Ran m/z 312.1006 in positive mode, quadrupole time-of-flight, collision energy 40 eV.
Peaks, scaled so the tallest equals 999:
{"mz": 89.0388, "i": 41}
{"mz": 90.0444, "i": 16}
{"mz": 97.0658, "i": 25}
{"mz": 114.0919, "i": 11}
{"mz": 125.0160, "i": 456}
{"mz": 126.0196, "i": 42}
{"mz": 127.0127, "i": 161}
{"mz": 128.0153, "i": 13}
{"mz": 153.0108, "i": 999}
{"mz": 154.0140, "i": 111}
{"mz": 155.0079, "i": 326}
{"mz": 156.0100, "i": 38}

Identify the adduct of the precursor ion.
[M+H]+
Exact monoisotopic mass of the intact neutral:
311.0924
Assign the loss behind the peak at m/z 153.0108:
C7H13NO3
What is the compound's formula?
C15H18ClNO4
Top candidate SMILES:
Cc1cc(C(=O)NC(C(=O)O)C2CCOCC2)ccc1Cl
Name:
2-[(4-chloro-3-methylphenyl)formamido]-2-(oxan-4-yl)acetic acid
